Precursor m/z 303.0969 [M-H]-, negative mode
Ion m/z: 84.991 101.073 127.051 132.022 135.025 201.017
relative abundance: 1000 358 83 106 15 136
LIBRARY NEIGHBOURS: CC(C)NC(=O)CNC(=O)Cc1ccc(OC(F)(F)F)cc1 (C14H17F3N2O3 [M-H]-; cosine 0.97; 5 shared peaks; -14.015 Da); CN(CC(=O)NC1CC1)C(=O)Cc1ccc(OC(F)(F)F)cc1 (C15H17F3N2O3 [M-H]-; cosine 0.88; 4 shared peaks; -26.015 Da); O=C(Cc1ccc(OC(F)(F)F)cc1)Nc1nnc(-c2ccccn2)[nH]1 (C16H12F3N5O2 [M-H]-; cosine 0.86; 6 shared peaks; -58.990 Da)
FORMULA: C13H15F3N2O3
FRAGMENTS: 201.017 C9H4F3O2-, 101.073 C4H9N2O-, 84.991 CF3O-
SMILES: CC(C)(NC(=O)Cc1ccc(OC(F)(F)F)cc1)C(N)=O
INSTRUMENT: Bruker timsTOF Pro 2
COLLISION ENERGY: 40 eV
CCS: 168.1
